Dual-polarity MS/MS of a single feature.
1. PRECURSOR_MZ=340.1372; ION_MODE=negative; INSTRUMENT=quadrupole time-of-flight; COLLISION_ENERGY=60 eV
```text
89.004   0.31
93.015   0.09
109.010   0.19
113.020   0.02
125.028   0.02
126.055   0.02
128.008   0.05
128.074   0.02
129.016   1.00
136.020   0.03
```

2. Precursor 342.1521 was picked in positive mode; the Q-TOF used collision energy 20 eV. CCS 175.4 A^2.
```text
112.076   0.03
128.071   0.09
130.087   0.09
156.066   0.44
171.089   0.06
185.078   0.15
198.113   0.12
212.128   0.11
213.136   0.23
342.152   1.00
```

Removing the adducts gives 341.1445 from 340.1372 as [M-H]-, 341.1448 from 342.1521 as [M+H]+.
FORMULA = C17H21F2NO4
FRAGMENTS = from the [M-H]- precursor, 129.016 C6H3F2O-, 128.008 C6H2F2O-, 109.010 C6H2FO-, 93.015 C6H2F-, 89.004 C6HO-
SMILES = CC(C)C(Oc1ccc(F)cc1F)C(=O)N1CCC(C(=O)O)CC1
